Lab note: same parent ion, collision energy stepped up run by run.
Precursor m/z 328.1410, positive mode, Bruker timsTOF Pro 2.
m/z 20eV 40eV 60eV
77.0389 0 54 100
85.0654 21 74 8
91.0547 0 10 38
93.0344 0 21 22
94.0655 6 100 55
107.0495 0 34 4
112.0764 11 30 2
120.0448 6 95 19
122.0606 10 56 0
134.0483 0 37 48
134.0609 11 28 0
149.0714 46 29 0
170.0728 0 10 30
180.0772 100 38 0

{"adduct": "[M+H]+", "fragments": "149.0714 C8H9N2O+; 134.0483 C5H4N5+; 107.0495 C7H7O+; 93.0344 C6H5O+; 91.0547 C7H7+; 85.0654 C5H9O+; 77.0389 C6H5+", "formula": "C16H17N5O3", "smiles": "COc1ccccc1-c1noc(-c2cn(CC3(C)COC3)nn2)n1"}
